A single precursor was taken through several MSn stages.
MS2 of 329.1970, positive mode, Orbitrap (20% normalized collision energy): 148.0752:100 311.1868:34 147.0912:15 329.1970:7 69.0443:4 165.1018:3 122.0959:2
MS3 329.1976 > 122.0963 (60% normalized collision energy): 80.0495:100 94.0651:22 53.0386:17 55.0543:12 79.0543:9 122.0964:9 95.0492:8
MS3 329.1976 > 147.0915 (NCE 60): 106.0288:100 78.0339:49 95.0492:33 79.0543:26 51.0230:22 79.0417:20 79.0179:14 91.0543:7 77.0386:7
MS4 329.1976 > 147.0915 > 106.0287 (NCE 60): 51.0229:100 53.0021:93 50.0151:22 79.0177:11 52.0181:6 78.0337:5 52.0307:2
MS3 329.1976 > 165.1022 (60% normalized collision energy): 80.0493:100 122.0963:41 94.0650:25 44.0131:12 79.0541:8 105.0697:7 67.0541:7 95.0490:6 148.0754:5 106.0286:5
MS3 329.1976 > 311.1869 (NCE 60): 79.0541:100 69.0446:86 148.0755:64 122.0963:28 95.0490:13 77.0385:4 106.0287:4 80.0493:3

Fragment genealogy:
C18H25N4O2+ -(C10H13N3O2)-> C8H12N+
C18H25N4O2+ -(C9H14N2O2)-> C9H11N2+
C18H25N4O2+ -(C9H12N2O)-> C9H13N2O+
C18H25N4O2+ -(H2O)-> C18H23N4O+
{"adduct": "[M+H]+", "formula": "C18H24N4O2", "smiles": "O=C(NC1CC(Cn2cccn2)CC1O)c1cc2n(c1)CCCC2"}
